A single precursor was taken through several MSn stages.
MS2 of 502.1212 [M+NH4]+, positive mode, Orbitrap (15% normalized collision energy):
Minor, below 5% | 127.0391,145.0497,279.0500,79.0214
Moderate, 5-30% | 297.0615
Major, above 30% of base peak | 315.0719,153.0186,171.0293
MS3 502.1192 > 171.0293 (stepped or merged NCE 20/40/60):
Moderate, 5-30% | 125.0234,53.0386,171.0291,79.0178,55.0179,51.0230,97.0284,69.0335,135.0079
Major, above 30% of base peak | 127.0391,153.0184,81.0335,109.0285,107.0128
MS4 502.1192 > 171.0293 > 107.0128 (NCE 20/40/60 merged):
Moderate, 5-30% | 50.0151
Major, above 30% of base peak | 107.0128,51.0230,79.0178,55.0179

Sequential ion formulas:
C20H24NO14+ -(C13H17NO9)-> C7H7O5+ -(CH4O3)-> C6H3O2+
- State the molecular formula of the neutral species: C20H20O14
- Proposed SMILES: O=C(OCC1OC(OC(=O)c2cc(O)c(O)c(O)c2)C(O)C(O)C1O)c1cc(O)c(O)c(O)c1
